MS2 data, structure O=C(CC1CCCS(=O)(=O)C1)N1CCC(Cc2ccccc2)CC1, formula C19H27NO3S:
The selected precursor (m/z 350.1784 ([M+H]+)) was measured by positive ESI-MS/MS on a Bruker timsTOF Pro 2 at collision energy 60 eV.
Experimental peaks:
- (79.0540, 14) <C6H7+>
- (81.0699, 37) <C6H9+>
- (91.0545, 49) <C7H7+>
- (117.0705, 18) <C9H9+>
- (122.0972, 11) <C8H12N+>
- (131.0856, 12) <C10H11+>
- (147.0483, 23) <C6H11O2S+>
- (174.1276, 14) <C12H16N+>
- (176.1441, 35) <C12H18N+>
- (214.1592, 41) <C15H20N+>
- (242.1544, 100) <C16H20NO+>
